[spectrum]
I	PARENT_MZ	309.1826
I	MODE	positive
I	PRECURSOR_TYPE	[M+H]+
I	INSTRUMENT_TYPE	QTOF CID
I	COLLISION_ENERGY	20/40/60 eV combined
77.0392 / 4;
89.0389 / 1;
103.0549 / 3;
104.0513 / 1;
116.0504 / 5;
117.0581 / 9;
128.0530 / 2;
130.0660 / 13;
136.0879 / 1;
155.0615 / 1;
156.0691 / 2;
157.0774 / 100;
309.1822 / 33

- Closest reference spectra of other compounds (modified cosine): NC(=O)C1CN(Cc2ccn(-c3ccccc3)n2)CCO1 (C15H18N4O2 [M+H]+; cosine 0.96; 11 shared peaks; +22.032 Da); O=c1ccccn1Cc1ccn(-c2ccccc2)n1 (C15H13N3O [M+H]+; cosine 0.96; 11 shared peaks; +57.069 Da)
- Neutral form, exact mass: 308.1749
- Formula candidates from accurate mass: C17H20N6 (+1.2 ppm), C16H24N2O4 (+5.6 ppm), C21H24O2 (-7.5 ppm); 23 CHNOPSFCl formulas within 10 ppm
- What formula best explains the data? C17H20N6
- Which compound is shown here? 2-methyl-N-[(1-phenyl-1H-pyrazol-3-yl)methyl]-5H,6H,7H,8H-[1,2,4]triazolo[1,5-a]pyridin-6-amine
- Give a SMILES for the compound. Cc1nc2n(n1)CC(NCc1ccn(-c3ccccc3)n1)CC2
